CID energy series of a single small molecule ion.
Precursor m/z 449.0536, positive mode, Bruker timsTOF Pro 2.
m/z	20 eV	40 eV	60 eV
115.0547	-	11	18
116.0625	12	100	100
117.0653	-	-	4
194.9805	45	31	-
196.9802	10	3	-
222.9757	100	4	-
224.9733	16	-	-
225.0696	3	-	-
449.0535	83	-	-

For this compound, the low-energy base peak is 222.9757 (C10H8BrO+) and the high-energy base peak is 116.0625 (C9H8+).
1. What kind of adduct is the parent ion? [M+H]+
2. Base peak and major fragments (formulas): 222.9757 C10H8BrO+, 194.9805 C9H8Br+, 116.0625 C9H8+, 115.0547 C9H7+
3. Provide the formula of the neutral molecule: C20H21BrN2O3S
4. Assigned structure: CS(=O)(=O)N1CCN(C(=O)C2(c3ccccc3Br)CC2)Cc2ccccc21
